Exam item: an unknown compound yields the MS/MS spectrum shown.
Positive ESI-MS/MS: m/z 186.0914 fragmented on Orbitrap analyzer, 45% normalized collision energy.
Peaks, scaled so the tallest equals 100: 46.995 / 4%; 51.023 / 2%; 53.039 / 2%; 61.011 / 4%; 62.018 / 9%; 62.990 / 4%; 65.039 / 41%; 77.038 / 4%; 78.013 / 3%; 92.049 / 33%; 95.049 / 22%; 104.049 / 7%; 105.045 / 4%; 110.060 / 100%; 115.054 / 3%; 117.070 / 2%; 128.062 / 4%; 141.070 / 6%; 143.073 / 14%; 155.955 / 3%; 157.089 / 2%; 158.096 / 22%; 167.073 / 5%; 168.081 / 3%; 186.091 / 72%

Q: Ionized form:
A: [M+H]+
Q: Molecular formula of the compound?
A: C12H11NO
Q: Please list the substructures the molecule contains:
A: benzene ring, pyridine
Q: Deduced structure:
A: Cc1ccc(=O)n(-c2ccccc2)c1
Q: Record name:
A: Pirfenidone
